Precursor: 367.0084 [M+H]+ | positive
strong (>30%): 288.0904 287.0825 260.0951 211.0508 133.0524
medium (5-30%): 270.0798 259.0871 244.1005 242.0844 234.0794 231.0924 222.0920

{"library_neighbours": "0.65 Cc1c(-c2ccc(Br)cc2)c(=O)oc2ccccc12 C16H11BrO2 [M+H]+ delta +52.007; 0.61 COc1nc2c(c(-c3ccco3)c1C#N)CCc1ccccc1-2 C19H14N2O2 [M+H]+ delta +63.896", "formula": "C18H11BrN2O2", "neutral_losses": "Br (a bromine radical) to 288.0904; BrH (hydrogen bromide) to 287.0825", "class": "Organoheterocyclic compounds > Pyridines and derivatives > Phenylpyridines", "groups": "phenol; nitrile; benzene ring; pyridine; aryl bromide", "smiles": "c1(-c2cc(-c3ccccc3)c(C#N)c(=O)[nH]2)cc(Br)ccc1O", "name": "TCS PIM-1 1", "instrument": "Orbitrap ID-X", "collision_energy": "NCE 60%"}
